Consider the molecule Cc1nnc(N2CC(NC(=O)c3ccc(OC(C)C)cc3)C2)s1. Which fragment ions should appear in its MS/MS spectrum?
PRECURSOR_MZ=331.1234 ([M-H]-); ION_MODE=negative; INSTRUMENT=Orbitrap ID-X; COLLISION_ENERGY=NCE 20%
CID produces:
+, <5%: m/z 114.0130 [C3H4N3S-]	178.0872 [C10H12NO2-]
++, 5-30%: m/z 57.9751	99.0017 [C3H3N2S-]	140.0285 [C5H6N3S-]	204.1026 [C12H14NO2-]	288.0685 [C13H12N4O2S-]
+++, >30%: m/z 331.1229 [C16H19N4O2S-]
